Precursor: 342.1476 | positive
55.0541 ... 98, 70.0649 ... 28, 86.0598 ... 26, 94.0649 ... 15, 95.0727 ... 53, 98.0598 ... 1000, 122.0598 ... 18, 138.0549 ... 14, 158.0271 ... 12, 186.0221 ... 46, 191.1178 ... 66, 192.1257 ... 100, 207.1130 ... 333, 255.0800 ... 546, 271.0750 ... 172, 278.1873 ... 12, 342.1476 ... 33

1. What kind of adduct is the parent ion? [M+H]+
2. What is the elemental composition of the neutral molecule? C15H23N3O4S
3. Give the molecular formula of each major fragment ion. 271.0750 C11H15N2O4S+; 255.0800 C11H15N2O3S+; 192.1257 C11H16N2O+; 98.0598 C5H8NO+; 55.0541 C4H7+
4. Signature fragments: 70.0649 = pyrrolinium (proline/pyrrolidine immonium)
5. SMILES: Cc1c(S(=O)(=O)N2CCOCC2)cc(C(=O)N2CCCC2)n1C
6. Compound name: 4-{[1,2-DIMETHYL-5-(PYRROLIDINE-1-CARBONYL)-1H-PYRROL-3-YL]SULFONYL}MORPHOLINE
7. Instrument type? Orbitrap ID-X
8. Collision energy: 30% (normalized)
